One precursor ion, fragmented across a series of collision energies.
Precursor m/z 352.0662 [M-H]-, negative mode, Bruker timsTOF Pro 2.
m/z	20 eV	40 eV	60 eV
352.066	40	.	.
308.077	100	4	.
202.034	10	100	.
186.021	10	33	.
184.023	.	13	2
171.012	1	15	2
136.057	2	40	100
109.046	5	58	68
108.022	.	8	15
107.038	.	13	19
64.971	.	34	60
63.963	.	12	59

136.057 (C8H7FN-) becomes the base peak at high energy, while 308.077 (C15H15FNO3S-) holds that role at low energy.
Formula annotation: C16H16FNO5S. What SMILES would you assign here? O(C)c1ccc(C(=O)O)cc1S(=O)(=O)NCCc1ccc(F)cc1.
